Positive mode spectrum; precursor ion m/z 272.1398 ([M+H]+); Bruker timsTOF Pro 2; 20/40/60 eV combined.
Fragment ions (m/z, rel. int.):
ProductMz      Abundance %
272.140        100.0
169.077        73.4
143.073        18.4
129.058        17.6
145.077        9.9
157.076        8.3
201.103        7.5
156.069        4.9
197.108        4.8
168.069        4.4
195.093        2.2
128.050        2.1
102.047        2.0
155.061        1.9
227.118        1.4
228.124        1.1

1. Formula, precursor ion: C15H18N3O2+
2. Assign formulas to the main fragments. 201.103 C12H13N2O+; 169.077 C11H9N2+; 157.076 C10H9N2+; 145.077 C9H9N2+; 129.058 C9H7N+
3. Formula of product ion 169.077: C11H9N2+
4. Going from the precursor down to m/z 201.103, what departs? C3H5NO
5. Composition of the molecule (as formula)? C15H17N3O2
6. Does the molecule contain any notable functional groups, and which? amide, methoxy, aniline nitrogen, benzene ring, pyridine, pyrrolidine
7. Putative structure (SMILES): c1ccc2c(N3CC(OC)CC3C(N)=O)ccnc2c1
